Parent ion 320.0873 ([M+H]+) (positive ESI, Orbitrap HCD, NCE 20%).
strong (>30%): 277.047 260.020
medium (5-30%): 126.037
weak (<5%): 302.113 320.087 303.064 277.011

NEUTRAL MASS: 319.0813
PRECURSOR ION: C15H18N3OS2+
FRAGMENTS: 277.047 C13H13N2OS2+; 260.020 C13H10NOS2+; 126.037 C6H8NS+
FORMULA: C15H17N3OS2
RDBE: 9
GROUPS: lactam; tertiary amine; aniline nitrogen; thiophene
SMILES: Cc1ccsc1C1NC(=O)c2c(sc3c2CCN(C)C3)N1
